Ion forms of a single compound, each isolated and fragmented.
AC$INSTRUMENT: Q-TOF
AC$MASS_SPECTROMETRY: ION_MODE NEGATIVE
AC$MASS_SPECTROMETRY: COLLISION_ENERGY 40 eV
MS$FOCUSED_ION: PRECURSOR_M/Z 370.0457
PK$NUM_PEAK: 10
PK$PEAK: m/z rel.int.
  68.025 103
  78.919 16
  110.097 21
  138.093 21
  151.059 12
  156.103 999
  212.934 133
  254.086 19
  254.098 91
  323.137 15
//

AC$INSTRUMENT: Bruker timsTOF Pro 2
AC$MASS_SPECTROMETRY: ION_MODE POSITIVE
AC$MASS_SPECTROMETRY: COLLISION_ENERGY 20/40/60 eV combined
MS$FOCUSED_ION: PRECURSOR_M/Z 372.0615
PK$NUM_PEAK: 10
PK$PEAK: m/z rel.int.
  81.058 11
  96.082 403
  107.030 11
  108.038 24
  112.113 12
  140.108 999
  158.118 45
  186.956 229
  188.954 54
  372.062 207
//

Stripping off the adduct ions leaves 371.0530 from 370.0457 as [M-H]-; 371.0542 from 372.0615 as [M+H]+.
1. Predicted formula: C16H19BrFNO3
2. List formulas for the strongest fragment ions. from the [M+H]+ precursor, 186.956 C7H5BrF+; 158.118 C8H16NO2+; 140.108 C8H14NO+; 96.082 C6H10N+
3. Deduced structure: O=C(O)CCC1CCCN(C(=O)Cc2ccc(F)c(Br)c2)C1
